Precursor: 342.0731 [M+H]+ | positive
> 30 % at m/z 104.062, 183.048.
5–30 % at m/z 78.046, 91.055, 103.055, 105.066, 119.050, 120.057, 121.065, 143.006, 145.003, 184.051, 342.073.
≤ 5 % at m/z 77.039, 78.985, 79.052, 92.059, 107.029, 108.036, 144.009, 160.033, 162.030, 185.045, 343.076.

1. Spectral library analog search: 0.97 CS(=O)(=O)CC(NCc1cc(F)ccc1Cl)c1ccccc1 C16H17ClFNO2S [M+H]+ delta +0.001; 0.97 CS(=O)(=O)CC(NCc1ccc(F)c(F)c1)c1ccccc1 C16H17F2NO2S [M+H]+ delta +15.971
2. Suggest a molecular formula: C16H17ClFNO2S
3. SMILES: N(Cc1ccc(Cl)c(F)c1)C(CS(C)(=O)=O)c1ccccc1
4. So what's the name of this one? [(4-chloro-3-fluorophenyl)methyl](2-methanesulfonyl-1-phenylethyl)amine
5. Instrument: Bruker timsTOF Pro 2
6. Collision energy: stepped 20/40/60 eV
7. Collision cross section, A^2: 177.7
